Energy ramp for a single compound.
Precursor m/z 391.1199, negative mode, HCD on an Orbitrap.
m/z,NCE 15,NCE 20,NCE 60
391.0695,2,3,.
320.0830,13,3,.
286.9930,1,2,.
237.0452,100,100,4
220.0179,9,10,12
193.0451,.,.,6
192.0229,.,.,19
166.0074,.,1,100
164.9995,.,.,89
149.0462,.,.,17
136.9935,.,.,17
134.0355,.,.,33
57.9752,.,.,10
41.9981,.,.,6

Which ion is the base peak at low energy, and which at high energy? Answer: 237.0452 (C9H9N4O2S-) and 166.0074 (C6H4N3OS-), respectively.
Question: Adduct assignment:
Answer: [M-H]-
Question: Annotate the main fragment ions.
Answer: 320.0830 C13H14N5O3S-; 237.0452 C9H9N4O2S-; 220.0179 C9H6N3O2S-; 192.0229 C8H6N3OS-; 166.0074 C6H4N3OS-; 134.0355 C6H4N3O-
Question: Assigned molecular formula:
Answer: C16H20N6O4S
Question: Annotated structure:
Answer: CC(Sc1nnc(-c2ccco2)n1CCC(N)=O)C(=O)NC(=O)NC1CC1
